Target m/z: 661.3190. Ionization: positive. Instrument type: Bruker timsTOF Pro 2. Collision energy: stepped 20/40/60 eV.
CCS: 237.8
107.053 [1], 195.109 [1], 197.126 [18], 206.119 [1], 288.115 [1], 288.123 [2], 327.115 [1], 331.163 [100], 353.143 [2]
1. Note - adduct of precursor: [2M+H]+
2. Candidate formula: C16H21F3N2O2
3. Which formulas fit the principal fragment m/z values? 331.163 C16H22F3N2O2+; 197.126 C8H16F3N2+
4. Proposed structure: O=C(Cc1cccc(O)c1)N1CCN(CC(F)(F)F)CC(C)C1
